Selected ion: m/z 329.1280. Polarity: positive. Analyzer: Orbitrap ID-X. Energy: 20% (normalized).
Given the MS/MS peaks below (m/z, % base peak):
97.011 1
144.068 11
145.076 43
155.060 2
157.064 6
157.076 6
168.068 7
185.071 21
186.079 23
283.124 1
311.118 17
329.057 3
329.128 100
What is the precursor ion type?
[M+H]+
What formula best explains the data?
C21H16N2O2
Structural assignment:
O=C(COc1cccc2ccccc12)Nc1cccc2cccnc12
